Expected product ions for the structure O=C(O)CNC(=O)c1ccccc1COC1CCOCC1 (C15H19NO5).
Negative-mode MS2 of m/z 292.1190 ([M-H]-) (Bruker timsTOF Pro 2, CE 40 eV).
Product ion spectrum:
Major [over 30%]: 131.037 146.061 91.055 | Moderate [5 to 30%]: 144.045 134.061 77.039 119.049 102.034
